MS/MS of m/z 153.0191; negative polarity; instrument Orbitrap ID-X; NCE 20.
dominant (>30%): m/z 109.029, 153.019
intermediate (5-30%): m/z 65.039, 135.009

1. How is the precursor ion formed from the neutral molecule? [M-H]-
2. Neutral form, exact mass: 154.0266
3. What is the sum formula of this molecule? C7H6O4
4. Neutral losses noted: H2O (water) to 135.009, CO2 (carbon dioxide) to 109.029
5. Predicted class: Benzoic acids and derivatives
6. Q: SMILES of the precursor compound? O=C(O)c1c(O)cccc1O
7. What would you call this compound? 2,6-DIHYDROXYBENZOIC ACID
8. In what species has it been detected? Olea europaea
